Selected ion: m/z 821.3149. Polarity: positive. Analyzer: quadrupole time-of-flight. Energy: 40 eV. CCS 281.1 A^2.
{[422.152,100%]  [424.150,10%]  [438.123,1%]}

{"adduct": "[2M+Na]+", "neutral_mass": "399.1617", "formula": "C21H25N3O3S"}
